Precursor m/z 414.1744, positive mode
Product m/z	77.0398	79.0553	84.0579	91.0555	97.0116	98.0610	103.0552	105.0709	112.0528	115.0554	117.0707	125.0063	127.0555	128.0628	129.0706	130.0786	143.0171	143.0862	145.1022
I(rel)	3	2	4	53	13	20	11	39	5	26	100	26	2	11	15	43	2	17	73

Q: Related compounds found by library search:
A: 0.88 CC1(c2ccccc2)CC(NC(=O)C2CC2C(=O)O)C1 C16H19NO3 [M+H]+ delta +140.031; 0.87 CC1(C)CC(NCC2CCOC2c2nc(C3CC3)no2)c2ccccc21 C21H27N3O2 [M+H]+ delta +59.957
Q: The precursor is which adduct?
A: [M+H]+
Q: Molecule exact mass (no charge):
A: 413.1661
Q: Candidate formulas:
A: C23H27NO4S (+2.5 ppm), C13H25F2N7O4S (+3.5 ppm), C27H19N5 (+7.4 ppm); 121 CHNOPSFCl formulas within 10 ppm
Q: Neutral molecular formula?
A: C23H27NO4S
Q: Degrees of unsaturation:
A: 11
Q: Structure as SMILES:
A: CC1(c2ccccc2)CC(NC(=O)C2(S(=O)(=O)c3ccccc3)CCOCC2)C1
Q: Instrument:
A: Bruker timsTOF Pro 2
Q: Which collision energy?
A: 60 eV
Q: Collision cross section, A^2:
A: 201.3
